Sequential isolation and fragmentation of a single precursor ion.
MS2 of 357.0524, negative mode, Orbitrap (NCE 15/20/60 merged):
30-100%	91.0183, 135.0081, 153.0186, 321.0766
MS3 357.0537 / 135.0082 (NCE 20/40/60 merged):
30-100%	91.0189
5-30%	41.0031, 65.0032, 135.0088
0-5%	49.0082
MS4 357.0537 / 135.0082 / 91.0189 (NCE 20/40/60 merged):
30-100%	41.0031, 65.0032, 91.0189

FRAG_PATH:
C19H14ClO5-, minus C12H11ClO2 gives C7H3O3-, minus CO2 gives C6H3O-
adduct	[M+Cl]-
formula	C19H14O5
smiles	O=C(COC(=O)c1ccc(O)cc1O)c1ccc2ccccc2c1
